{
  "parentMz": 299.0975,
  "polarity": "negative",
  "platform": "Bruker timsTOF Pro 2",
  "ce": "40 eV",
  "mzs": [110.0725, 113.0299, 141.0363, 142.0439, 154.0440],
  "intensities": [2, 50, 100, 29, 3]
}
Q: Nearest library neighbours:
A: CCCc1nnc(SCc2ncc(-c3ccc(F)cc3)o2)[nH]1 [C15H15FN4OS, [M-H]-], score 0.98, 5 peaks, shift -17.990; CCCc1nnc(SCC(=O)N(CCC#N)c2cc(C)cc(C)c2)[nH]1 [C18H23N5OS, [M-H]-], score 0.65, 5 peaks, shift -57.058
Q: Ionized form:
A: [M-H]-
Q: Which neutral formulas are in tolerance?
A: C15H16N4OS (+1.0 ppm), C12H14F2N4O3 (+4.6 ppm), C10H16F4N4S (+5.3 ppm), C15H21FOS2 (+10.0 ppm); 41 CHNOPSFCl formulas within 10 ppm
Q: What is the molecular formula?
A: C15H16N4OS
Q: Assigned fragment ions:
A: 142.0439 C5H8N3S-
Q: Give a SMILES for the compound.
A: CC(C)c1nc(SCc2ncc(-c3ccccc3)o2)n[nH]1
